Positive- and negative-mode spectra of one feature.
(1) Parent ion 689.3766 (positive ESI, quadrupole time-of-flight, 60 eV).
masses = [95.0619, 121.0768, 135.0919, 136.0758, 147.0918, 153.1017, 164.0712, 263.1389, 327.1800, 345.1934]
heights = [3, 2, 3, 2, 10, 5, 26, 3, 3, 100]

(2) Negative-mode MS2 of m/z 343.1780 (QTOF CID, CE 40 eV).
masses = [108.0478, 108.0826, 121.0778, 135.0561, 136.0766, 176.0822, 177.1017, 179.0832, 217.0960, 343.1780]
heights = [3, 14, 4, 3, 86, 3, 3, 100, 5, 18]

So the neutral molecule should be 344.1847 from 689.3766 as [2M+H]+; 344.1853 from 343.1780 as [M-H]-.
{"formula": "C18H24N4O3", "fragments": "from the [2M+H]+ precursor, 345.1934 C18H25N4O3+; 164.0712 C9H10NO2+; 153.1017 C8H13N2O+; 147.0918 C9H11N2+; 135.0919 C8H11N2+", "smiles": "CC(C)c1cc(C(=O)N2CC(CO)C(c3cnn(C)c3)C2)cc(O)n1"}
